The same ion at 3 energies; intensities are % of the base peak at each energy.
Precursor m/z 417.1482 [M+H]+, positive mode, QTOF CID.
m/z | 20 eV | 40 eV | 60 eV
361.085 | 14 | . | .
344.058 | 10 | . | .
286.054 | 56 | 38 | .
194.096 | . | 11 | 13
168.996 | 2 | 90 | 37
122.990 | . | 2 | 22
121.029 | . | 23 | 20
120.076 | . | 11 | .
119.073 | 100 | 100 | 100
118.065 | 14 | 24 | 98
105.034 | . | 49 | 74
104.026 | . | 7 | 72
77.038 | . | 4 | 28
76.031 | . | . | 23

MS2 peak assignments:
361.085 C17H17N2O5S+; 286.054 C15H12NO3S+; 168.996 C7H5O3S+; 122.990 C6H3OS+; 121.029 C7H5O2+; 119.073 C8H9N+; 118.065 C8H8N+; 105.034 C7H5O+
Formula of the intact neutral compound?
C21H24N2O5S
Structure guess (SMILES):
CC(C)(C)NC(=O)COC(=O)c1cccc(S(=O)(=O)N2CCc3ccccc32)c1
